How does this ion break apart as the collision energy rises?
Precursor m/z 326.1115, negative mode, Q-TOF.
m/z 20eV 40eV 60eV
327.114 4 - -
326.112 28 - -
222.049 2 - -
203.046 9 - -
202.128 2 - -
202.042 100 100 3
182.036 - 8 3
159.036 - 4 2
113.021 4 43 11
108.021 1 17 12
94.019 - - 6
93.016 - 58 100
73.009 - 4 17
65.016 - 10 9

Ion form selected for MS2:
[M-H]-
Which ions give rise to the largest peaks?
202.042 C10H5FN3O-; 113.021 C6H3F2-; 108.021 C4H2N3O-
State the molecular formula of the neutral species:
C18H15F2N3O
Predicted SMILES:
O=C(Nc1ccnn1CCc1ccccc1)c1ccc(F)cc1F
